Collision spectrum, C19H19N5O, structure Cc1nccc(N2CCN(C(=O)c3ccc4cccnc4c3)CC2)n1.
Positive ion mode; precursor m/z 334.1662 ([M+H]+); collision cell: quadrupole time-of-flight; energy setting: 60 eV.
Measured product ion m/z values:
m/z:77.039; relInt:2
m/z:101.039; relInt:10
m/z:128.050; relInt:100
m/z:154.066; relInt:5
m/z:156.045; relInt:19
m/z:181.077; relInt:3
